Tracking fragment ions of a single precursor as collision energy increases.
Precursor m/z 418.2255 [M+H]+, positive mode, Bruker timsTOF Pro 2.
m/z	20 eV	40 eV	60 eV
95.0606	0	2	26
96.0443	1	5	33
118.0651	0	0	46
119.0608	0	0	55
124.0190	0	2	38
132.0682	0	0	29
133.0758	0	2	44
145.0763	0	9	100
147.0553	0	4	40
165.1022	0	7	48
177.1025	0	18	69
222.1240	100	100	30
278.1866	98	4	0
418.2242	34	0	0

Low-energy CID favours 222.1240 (C11H16N3O2+), whereas high-energy CID favours 145.0763 (C9H9N2+).
Q: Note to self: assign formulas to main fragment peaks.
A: 278.1866 C15H24N3O2+; 222.1240 C11H16N3O2+; 177.1025 C10H13N2O+; 165.1022 C9H13N2O+; 147.0553 C8H7N2O+; 145.0763 C9H9N2+; 133.0758 C8H9N2+; 124.0190 C6H3FNO+
Q: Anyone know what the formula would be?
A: C21H28FN5O3
Q: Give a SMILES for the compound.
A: COCCn1cc(C2C(CNC(=O)c3ccncc3F)CC(=O)N2C(C)(C)C)cn1
